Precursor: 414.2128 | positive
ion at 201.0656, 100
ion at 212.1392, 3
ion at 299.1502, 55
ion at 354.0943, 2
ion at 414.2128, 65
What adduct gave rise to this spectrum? [M+H]+. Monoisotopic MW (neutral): 413.2063. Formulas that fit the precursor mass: C15H28N9O3P (+0.6 ppm), C22H28FN5S (+1.4 ppm), C21H27N5O4 (-1.9 ppm), C11H28ClF4N9O (+3.3 ppm); 38 CHNOPSFCl formulas within 5 ppm. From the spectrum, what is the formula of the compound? C21H27N5O4. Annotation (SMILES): Cc1c[nH]c(=O)n1-c1ccc(C(=O)N2CCN(CC(=O)N3CCOCC3)CC2)cc1. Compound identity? 5-methyl-1-(4-{4-[2-(morpholin-4-yl)-2-oxoethyl]piperazine-1-carbonyl}phenyl)-2,3-dihydro-1H-imidazol-2-one. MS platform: Orbitrap ID-X. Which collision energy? NCE 20.
